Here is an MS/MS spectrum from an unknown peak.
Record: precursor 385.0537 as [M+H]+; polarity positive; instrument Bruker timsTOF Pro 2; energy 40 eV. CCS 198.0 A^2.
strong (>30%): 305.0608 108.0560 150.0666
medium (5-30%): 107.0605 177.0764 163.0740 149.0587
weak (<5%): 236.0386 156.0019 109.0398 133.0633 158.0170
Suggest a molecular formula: C15H14ClFN4O3S
Structure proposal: Cn1cc(-c2cc(CN(c3ccc(Cl)cc3F)S(C)(=O)=O)on2)cn1
